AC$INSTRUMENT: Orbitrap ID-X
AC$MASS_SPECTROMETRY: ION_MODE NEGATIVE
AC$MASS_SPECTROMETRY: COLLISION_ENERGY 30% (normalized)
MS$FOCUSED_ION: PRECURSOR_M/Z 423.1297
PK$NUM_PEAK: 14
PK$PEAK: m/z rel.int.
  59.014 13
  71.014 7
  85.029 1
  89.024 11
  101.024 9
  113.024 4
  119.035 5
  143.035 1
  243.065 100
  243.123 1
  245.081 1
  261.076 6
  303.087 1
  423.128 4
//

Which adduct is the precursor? [M-H]-. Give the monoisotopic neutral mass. 424.1369. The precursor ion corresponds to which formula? C20H23O10-. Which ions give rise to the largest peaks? 243.065 C14H11O4-, 89.024 C3H5O3-, 59.014 C2H3O2-. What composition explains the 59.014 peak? C2H3O2-. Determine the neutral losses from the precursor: C6H12O6 (a hexose) to 243.065. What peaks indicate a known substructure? 113.024 = hexuronic-acid or hexose ring fragment; 59.014 = acetate or sugar cross-ring ion. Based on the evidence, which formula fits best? C20H24O10. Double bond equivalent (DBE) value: 9. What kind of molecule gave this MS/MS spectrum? Furanocoumarins. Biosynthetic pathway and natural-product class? Shikimates and Phenylpropanoids > Coumarins > Furocoumarins. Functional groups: phenol, alcohol, glycoside, benzene ring. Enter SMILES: CC(C)(OC1OC(CO)C(O)C(O)C1O)C1Cc2cc3ccc(=O)oc3c(O)c2O1. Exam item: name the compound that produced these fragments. Isorutarin.
